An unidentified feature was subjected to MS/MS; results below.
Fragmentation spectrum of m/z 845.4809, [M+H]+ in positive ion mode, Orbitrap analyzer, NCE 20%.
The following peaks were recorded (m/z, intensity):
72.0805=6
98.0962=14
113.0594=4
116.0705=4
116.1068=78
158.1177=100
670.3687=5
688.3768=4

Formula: C43H65FN6O10
Smiles: CCC1OC(=O)C(C)(F)C(=O)C(C)C(OC2OC(C)CC(N(C)C)C2O)C(C)(OC)CC(C)C(=O)C(C)C2N(CCCCn3cc(-c4cccc(N)c4)nn3)C(=O)OC12C
Name: Solithromycin
